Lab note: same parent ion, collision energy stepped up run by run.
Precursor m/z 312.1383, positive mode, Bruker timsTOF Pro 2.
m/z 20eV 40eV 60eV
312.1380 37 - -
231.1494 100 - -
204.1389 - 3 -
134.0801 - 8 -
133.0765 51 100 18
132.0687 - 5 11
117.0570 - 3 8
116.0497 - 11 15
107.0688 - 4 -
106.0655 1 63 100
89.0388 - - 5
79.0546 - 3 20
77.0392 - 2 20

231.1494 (C14H19N2O+) is most intense at low collision energy but is overtaken by 106.0655 (C7H8N+) at high collision energy.
ADDUCT	[M+H]+
FORMULA	C14H21N3O3S
NAME	2-ethyl-N-(1-sulfamoyl-2,3-dihydro-1H-indol-6-yl)butanamide
SMILES	c1cc(NC(=O)C(CC)CC)cc2c1CCN2S(N)(=O)=O
